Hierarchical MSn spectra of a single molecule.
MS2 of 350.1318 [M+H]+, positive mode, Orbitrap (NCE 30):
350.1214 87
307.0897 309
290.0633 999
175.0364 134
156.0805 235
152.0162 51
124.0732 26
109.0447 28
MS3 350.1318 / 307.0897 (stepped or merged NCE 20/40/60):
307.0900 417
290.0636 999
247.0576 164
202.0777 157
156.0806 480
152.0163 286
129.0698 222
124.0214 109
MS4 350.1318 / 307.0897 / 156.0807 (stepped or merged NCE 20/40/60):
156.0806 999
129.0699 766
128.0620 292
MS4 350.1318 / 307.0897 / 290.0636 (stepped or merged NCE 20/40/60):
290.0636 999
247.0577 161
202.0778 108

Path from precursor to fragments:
C20H20N3OS+, minus C2H5N gives C18H15N2OS+, minus C7H5NOS gives C11H10N+
C20H20N3OS+, minus C2H5N gives C18H15N2OS+, minus H3N gives C18H12NOS+
- Suggest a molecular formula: C20H19N3OS
- SMILES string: CN1CCc2c(sc3c2C(=O)NC(c2ccc4ccccc4c2)N3)C1
